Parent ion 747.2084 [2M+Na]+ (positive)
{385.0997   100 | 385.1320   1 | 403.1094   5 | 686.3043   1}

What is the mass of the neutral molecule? 362.1100. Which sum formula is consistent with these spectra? C18H19FN2O3S. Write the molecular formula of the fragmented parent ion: C36H38F2N4NaO6S2+. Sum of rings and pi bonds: 10. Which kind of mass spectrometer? Bruker timsTOF Pro 2. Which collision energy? 20 eV. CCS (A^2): 237.7.
